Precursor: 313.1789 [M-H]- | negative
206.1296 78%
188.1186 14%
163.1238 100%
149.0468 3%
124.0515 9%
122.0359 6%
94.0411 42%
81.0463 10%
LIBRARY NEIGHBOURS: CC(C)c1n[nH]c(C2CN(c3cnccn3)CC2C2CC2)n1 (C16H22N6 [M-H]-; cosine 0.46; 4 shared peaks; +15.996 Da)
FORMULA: C16H22N6O
FRAGMENTS: 206.1296 C11H16N3O-, 163.1238 C10H15N2-, 94.0411 C4H4N3-
SMILES: c1(N)ncncc1CNC(=O)c1cnn(C2CCCCC2)c1C
INSTRUMENT: Bruker timsTOF Pro 2
COLLISION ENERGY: 40 eV
CCS: 185.6
